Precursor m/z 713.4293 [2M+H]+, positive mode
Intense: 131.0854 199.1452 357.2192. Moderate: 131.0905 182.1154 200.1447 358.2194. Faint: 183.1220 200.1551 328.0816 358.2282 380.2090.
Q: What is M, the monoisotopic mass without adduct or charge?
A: 356.2100
Q: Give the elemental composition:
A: C21H28N2O3
Q: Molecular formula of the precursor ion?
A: C42H57N4O6+
Q: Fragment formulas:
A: 357.2192 C21H29N2O3+; 199.1452 C10H19N2O2+; 131.0854 C10H11+
Q: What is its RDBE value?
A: 9
Q: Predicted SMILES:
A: NC(=O)C1CCOC1C1CCN(C(=O)Cc2ccc3c(c2)CCC3)CC1
Q: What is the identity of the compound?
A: (2R,3S)-2-{1-[2-(2,3-dihydro-1H-inden-5-yl)acetyl]piperidin-4-yl}oxolane-3-carboxamide
Q: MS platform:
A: Bruker timsTOF Pro 2
Q: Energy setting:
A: 60 eV
Q: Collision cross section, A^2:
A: 270.3
